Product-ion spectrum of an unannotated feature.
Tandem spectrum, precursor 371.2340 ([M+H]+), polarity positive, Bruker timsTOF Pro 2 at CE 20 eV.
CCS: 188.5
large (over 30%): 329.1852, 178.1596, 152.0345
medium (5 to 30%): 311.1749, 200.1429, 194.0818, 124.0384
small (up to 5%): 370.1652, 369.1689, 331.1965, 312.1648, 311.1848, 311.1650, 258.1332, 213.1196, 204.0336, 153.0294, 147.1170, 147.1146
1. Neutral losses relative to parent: C3H6 (propene) to 329.1852
2. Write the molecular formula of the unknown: C22H30N2O3
3. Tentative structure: c1(OC(C)C)ncccc1OCC(=O)Nc1c(C(C)C)cccc1C(C)C
